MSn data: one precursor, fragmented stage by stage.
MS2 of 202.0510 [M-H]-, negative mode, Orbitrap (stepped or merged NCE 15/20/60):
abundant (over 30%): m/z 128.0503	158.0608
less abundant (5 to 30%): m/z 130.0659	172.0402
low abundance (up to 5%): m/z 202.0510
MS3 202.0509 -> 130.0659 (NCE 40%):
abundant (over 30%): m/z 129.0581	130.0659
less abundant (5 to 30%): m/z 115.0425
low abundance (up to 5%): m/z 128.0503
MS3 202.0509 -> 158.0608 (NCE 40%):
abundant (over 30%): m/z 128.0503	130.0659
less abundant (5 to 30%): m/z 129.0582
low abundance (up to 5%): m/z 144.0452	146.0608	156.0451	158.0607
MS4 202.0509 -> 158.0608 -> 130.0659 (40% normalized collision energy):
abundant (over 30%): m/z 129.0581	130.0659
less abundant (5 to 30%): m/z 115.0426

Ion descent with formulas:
C11H8NO3- -(C2O3)-> C9H8N-
C11H8NO3- -(CO2)-> C10H8NO- -(CO)-> C9H8N-
Elemental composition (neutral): C11H9NO3. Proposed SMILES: COc1cnc2ccccc2c1C(=O)O.
